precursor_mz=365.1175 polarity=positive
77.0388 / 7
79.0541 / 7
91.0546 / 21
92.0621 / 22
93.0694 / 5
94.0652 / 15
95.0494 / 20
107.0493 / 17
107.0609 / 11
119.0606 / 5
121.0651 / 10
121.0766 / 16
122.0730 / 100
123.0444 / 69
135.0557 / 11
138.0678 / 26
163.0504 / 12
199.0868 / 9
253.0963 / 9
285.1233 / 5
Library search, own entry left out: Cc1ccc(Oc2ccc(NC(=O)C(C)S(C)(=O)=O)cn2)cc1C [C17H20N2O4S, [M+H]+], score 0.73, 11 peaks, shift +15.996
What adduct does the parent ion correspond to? [M+H]+
Which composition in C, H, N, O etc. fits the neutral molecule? C17H20N2O5S
Give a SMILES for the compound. c1(Oc2ccc(C)cc2OC)ccc(NC(=O)C(C)S(C)(=O)=O)cn1
Instrument: Bruker timsTOF Pro 2
Which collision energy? 60 eV
Collision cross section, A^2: 190.1
